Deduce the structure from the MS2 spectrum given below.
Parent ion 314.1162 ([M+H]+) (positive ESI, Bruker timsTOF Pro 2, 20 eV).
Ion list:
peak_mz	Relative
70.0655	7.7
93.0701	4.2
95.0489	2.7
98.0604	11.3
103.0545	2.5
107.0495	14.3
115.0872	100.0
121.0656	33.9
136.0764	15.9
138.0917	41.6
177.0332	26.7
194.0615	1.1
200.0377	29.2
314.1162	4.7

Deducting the [M+H]+ adduct from the precursor gives 314.1162 - 1.0073 = 313.1089 Da.
formula_candidates=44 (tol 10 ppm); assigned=C13H19N3O4S; error=-2.2 ppm; rdbe=6
Which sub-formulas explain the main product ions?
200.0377 C8H10NO3S+, loss of C5H10N2O
138.0917 C8H12NO+, loss of C5H8N2O3S
136.0764 C8H10NO+, loss of C5H10N2O3S
121.0656 C8H9O+, loss of C5H11N3O3S
115.0872 C5H11N2O+, loss of C8H9NO3S
107.0495 C7H7O+, loss of C6H13N3O3S
98.0604 C5H8NO+, loss of C8H12N2O3S
93.0701 C7H9+, loss of C6H11N3O4S
70.0655 C4H8N+, loss of C9H12N2O4S; pyrrolinium (proline/pyrrolidine immonium)
Here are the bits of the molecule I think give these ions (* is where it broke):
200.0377 *S(=O)(=O)N1CCCC1c1ccco1
138.0917 *N1CCCC1c1ccco1
136.0764 *N1CCCC1c1ccco1
121.0656 *CCCC(*)c1ccco1
Structure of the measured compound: 2-(furan-2-yl)-N-[(5-oxopyrrolidin-2-yl)methyl]pyrrolidine-1-sulfonamide, C13H19N3O4S, N1C(=O)CCC1CNS(=O)(=O)N1CCCC1c1ccco1.
